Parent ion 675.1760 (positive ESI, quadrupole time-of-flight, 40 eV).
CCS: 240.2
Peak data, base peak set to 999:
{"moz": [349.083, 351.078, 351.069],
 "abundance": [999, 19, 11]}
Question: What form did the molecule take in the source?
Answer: [2M+Na]+
Question: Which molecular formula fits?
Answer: C14H18N2O5S
Question: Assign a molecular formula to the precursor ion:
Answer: C28H36N4NaO10S2+
Question: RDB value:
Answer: 7
